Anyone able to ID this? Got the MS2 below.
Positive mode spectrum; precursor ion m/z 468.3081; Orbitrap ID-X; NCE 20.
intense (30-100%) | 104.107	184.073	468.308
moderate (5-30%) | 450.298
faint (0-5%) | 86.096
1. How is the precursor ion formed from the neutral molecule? [M]+
2. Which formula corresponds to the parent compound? C22H47NO7P+
3. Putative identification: 1-Myristoyl-sn-glycero-3-phosphocholine
4. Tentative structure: CCCCCCCCCCCCCC(=O)OCC(O)COP(=O)(O)OCC[N+](C)(C)C
5. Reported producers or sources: Homo sapiens
